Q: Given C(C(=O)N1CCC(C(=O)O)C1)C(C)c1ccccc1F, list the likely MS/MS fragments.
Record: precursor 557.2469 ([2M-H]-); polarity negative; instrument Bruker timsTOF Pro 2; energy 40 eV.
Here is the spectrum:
Mass: 114.056 160.077 214.123 278.120
Relative: 46 10 7 100
assignment: [C5H8NO2-] [C10H10NO-] [C14H16NO-] [C15H17FNO3-]
